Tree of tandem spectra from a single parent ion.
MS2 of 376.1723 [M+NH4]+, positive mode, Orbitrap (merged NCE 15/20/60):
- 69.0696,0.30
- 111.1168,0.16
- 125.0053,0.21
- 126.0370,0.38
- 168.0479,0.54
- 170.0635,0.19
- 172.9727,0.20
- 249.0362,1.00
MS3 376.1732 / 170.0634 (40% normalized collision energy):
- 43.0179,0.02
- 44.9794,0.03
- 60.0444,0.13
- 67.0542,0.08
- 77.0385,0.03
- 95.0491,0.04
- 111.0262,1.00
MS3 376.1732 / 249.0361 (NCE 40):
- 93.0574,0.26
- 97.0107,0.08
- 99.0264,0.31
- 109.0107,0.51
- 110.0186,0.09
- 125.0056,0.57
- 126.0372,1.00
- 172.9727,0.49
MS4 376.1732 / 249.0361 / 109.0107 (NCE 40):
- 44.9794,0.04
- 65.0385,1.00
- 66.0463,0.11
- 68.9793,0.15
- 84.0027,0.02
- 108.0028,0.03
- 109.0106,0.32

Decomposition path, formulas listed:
C16H30N3O3S2+, minus C8H18N2O2S gives C8H12NOS+
C16H30N3O3S2+, minus C8H17N gives C8H13N2O3S2+, minus C2H8N2O3S gives C6H5S+
Formula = C16H26N2O3S2
Smiles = CC(=O)NCCc1ccc(S(=O)(=O)NC2CCCCCCC2)s1
